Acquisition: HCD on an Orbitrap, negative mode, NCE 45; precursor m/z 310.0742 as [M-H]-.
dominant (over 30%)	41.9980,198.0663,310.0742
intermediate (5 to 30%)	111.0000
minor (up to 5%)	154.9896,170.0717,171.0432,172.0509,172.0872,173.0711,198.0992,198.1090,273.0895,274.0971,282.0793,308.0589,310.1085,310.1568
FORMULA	C17H14ClN3O
SMILES	c1cc(Cl)ccc1C(=O)Nc1ccc2nc(C)c(C)nc2c1
